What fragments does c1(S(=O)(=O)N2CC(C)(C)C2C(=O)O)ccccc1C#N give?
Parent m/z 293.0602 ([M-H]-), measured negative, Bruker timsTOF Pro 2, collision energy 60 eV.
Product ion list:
(99.046,1000) "C5H7O2-"
(102.035,911) "C7H4N-"
(117.046,296)
(118.030,196)
(81.035,67) "C5H5O-"
(165.998,52) "C7H4NO2S-"
(77.965,22) "NO2S-"
Collision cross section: 163.6
